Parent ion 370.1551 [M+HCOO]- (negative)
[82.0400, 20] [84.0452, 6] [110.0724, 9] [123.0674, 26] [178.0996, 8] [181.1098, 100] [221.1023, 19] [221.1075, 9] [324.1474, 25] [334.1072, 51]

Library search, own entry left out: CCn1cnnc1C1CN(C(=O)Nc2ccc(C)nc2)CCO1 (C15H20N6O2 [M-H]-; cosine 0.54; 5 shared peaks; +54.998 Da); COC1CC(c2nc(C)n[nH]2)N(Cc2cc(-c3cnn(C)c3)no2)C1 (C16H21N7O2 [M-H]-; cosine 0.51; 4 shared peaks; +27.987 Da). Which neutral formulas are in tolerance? C14H23N5O2S (-1.1 ppm), C12H22F3N5S (+6.4 ppm), C17H19N5O2 (+9.3 ppm); 30 CHNOPSFCl formulas within 10 ppm. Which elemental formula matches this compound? C14H23N5O2S. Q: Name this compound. 2-(4-ethyl-4H-1,2,4-triazol-3-yl)-N-[(thiolan-2-yl)methyl]morpholine-4-carboxamide. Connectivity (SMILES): CCn1cnnc1C1CN(C(=O)NCC2CCCS2)CCO1. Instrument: Bruker timsTOF Pro 2. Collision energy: 20/40/60 eV combined. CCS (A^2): 187.9.
